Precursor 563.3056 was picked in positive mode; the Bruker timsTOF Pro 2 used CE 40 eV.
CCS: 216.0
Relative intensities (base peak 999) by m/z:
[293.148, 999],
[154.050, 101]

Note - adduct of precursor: [2M+Na]+. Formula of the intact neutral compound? C13H22N2O4. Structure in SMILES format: CC(=O)N(C)CC(=O)N1CCCCC1CCC(=O)O. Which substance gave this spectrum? 3-{1-[2-(N-methylacetamido)acetyl]piperidin-2-yl}propanoic acid.
